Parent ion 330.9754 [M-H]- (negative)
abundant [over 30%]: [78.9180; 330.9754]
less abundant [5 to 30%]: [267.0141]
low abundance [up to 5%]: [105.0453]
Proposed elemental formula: C11H13BrN2O3S
Which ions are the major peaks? 267.0141 C11H12BrN2O-, 78.9180 Br-
Neutral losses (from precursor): O2S (sulfur dioxide) to 267.0141
Q: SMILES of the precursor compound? Cc1cnc(NC(=O)C2CCS(=O)(=O)C2)c(Br)c1
Name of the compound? N-(3-bromo-5-methylpyridin-2-yl)-1,1-dioxo-1lambda6-thiolane-3-carboxamide
Instrument: Bruker timsTOF Pro 2
CE: 20/40/60 eV combined
CCS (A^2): 175.8
